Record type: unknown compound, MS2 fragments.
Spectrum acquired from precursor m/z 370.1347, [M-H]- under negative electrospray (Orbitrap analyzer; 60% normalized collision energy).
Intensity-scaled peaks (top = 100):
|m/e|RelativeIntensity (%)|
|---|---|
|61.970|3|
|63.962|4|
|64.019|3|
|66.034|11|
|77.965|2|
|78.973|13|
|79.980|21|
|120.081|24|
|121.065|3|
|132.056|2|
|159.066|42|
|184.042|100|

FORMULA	C18H21N5O2S
NAME	N-(2-((6-(1H-pyrrol-1-yl)pyridazin-3-yl)amino)ethyl)-2,5-dimethylbenzenesulfonamide
SMILES	Cc1ccc(C)c(S(=O)(=O)NCCNc2ccc(-n3cccc3)nn2)c1
